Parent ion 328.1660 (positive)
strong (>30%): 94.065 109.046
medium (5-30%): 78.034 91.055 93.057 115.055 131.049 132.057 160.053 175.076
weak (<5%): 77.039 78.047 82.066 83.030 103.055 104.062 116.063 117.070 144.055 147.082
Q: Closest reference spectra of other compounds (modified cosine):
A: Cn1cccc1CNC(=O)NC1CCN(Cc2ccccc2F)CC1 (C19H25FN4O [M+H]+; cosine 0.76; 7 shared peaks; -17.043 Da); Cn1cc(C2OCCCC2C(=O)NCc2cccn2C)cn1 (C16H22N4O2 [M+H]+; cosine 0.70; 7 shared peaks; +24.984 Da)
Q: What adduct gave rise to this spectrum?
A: [M+H]+
Q: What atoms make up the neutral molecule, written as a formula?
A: C18H21N3O3
Q: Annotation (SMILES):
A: c1cc(OC)c2oc(C(C)NC(=O)NCc3cccn3C)cc2c1
Q: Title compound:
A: 3-[1-(7-methoxy-1-benzofuran-2-yl)ethyl]-1-[(1-methyl-1H-pyrrol-2-yl)methyl]urea
Q: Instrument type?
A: Bruker timsTOF Pro 2
Q: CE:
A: 60 eV
Q: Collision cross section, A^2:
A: 177.7
